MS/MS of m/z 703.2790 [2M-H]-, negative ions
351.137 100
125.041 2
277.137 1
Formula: C17H21FN2O5
Groups: carboxylic acid; amide; methoxy; tertiary amine; benzene ring; piperazine; aryl fluoride
Smiles: c1ccc(F)c(C(=O)N2CCN(C3(C(=O)O)CCOC3)CC2)c1OC
Instrument: Bruker timsTOF Pro 2
Collision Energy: 40 eV
Ccs: 258.4
